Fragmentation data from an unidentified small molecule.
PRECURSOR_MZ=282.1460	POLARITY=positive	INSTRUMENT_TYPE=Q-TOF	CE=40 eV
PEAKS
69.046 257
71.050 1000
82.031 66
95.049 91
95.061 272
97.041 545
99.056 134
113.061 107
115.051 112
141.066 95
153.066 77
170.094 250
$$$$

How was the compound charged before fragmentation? [M+H]+. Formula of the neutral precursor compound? C13H19N3O4. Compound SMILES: C1C(OCc2nc(C)no2)CN1C(=O)CC1CCCO1. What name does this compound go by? 1-{3-[(3-methyl-1,2,4-oxadiazol-5-yl)methoxy]azetidin-1-yl}-2-(oxolan-2-yl)ethan-1-one.
